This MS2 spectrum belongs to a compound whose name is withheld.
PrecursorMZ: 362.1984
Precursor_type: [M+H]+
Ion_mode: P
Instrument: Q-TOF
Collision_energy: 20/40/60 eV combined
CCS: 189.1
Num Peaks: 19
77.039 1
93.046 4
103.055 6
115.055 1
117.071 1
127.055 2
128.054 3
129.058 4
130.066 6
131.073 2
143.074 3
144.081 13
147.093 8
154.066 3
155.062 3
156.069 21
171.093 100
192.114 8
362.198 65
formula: C21H23N5O
smiles: CC(NC(=O)c1cc(N2CCCC2)ccn1)c1ccccc1-n1cccn1
